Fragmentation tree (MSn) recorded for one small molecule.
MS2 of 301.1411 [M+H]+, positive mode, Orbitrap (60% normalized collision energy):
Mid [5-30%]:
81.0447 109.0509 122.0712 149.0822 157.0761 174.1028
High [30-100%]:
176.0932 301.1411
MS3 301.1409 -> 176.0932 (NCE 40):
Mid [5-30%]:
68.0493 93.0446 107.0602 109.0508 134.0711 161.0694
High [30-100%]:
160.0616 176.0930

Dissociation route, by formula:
C14H17N6O2+ -(C6H7NO2)-> C8H10N5+
FORMULA	C14H16N6O2
SMILES	c1nc2nc(C)c(C)c(N3CC4C(=O)N(C)C(=O)C4C3)n2n1
